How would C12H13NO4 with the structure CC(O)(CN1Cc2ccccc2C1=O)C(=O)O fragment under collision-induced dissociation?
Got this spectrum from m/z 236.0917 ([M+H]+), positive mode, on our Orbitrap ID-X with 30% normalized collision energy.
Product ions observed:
**over 30%** 190.0862 [C11H12NO2+]
**5 to 30%** 148.0755 [C9H10NO+]; 172.0757 [C11H10NO+]
**up to 5%** 134.0599 [C8H8NO+]; 146.0599 [C9H8NO+]; 147.0678 [C9H9NO+]; 200.0707 [C12H10NO2+]
